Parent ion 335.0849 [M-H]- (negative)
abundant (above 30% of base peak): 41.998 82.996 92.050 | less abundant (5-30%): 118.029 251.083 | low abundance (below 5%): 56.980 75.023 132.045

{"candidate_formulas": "C14H17ClN6S (-0.6 ppm), C8H16ClF3N6O3 (-0.8 ppm), C10H15F2N6O3P (+3.1 ppm), C19H16N2O2S (-3.2 ppm), C13H15F3N2O5 (-3.4 ppm); 49 CHNOPSFCl formulas within 5 ppm", "formula": "C19H16N2O2S", "rdbe": "13", "smiles": "Cc1cccc(NC(=O)c2cccc(NC(=O)c3cccs3)c2)c1", "instrument": "Orbitrap ID-X", "collision_energy": "NCE 60%"}
